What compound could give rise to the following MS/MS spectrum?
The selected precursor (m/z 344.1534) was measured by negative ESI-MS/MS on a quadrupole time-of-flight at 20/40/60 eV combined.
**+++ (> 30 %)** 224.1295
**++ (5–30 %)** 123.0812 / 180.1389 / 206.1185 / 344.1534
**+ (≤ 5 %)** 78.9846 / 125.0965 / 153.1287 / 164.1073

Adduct [M-H]- -> M = 344.1534 + 1.0073 = 345.1607 Da
Note: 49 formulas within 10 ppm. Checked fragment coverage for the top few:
C18H24N3O2P +0.2 ppm, 100%
C19H24ClN3O -0.3 ppm, 100%
C16H27NO5S -0.9 ppm, 100%
In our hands C16H27NO5S and C18H24N3O2P covered the product ions equally; we went with C16H27NO5S (-0.9 ppm, RDBE 4).
Can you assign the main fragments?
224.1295 C12H18NO3-, loss of C4H8O2S
206.1185 C12H16NO2-, loss of C4H10O3S
180.1389 C11H18NO-, loss of C5H8O4S
123.0812 C8H11O-, loss of C8H15NO4S
Structure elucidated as CC(CS(C)(=O)=O)N(C(=O)CC1(CC(=O)O)CCCC1)C1CC1; its formula is C16H27NO5S.
